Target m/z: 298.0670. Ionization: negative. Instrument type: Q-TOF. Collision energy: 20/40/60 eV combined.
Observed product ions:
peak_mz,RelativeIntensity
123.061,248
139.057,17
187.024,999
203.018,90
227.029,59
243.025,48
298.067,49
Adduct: [M-H]-
Formula: C12H14FN3O3S
Name: N-(4-ethyl-1,2,5-oxadiazol-3-yl)-4-fluoro-3,5-dimethylbenzene-1-sulfonamide
Smiles: CCc1nonc1NS(=O)(=O)c1cc(C)c(F)c(C)c1
